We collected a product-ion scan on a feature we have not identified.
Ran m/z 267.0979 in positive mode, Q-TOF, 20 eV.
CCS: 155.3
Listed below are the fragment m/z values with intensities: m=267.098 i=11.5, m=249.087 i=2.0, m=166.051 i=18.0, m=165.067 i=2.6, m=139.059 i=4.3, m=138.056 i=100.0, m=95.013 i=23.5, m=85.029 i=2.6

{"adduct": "[M+H]+", "formula": "C12H14N2O5", "smiles": "CC(NC(=O)c1ccco1)C(=O)NC1COC(=O)C1"}
